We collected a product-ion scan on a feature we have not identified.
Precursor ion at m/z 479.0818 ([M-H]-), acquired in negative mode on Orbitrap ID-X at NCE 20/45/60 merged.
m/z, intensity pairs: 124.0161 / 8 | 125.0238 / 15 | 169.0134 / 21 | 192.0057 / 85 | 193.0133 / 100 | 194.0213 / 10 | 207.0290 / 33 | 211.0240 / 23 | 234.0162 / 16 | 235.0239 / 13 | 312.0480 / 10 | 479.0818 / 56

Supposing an [M-H]- ion, M works out to 479.0818 + 1.0073 = 480.0891 Da.
A 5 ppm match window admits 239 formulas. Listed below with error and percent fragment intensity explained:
C18H12N10O7 +0.1 ppm, 100%
C22H21FO9S +0.1 ppm, 100%
C20H15F3N4O7 -0.4 ppm, 100%
C21H20O13 -2.7 ppm, 100%
Equal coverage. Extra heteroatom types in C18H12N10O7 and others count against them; C21H20O13 stands (-2.7 ppm, RDBE 12).
Annotated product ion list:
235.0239 C11H7O6-, loss of C10H12O7
234.0162 C11H6O6-, loss of C10H13O7
211.0240 C9H7O6-, loss of C12H12O7
207.0290 C10H7O5-, loss of C11H12O8
194.0213 C9H6O5-, loss of C12H13O8
193.0133 C9H5O5-, loss of C12H14O8
192.0057 C9H4O5-, loss of C12H15O8
169.0134 C7H5O5-, loss of C14H14O8; gallate
125.0238 C6H5O3-, loss of C15H14O10
Compound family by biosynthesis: Shikimates and Phenylpropanoids > Coumarins
Reported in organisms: Peltophorum africanum, Mallotus japonicus and 5 more
Answer: 11-o-Galloylbergenin; C21H20O13; COc1c(O)cc2c(c1O)C1OC(COC(=O)c3cc(O)c(O)c(O)c3)C(O)C(O)C1OC2=O
